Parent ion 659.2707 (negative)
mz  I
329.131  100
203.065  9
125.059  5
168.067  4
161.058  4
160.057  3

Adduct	[2M-H]-
Formula	C18H19FN2O3
Fragments	329.131 C18H18FN2O3-; 160.057 C10H7FN-; 125.059 C7H9O2-
Smiles	Cc1nc2cc(F)ccc2cc1C(=O)NC1CCC(C(=O)O)CC1
Instrument	Bruker timsTOF Pro 2
Collision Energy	40 eV
Ccs	261.9
